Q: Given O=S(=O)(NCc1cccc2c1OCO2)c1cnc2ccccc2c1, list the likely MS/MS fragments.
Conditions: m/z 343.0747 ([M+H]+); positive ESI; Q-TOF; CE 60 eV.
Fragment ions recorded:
peaks = [(77.039, 1000, "C6H5+"), (79.055, 316, "C6H7+"), (93.034, 221, "C6H5O+"), (95.050, 166, "C6H7O+"), (103.055, 224, "C8H7+"), (105.034, 307, "C7H5O+"), (118.066, 454, "C8H8N+"), (128.050, 247, "C9H6N+"), (129.058, 426, "C9H7N+"), (130.066, 523, "C9H8N+"), (135.045, 906, "C8H7O2+"), (150.056, 373, "C8H8NO2+")]
CCS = 167.0
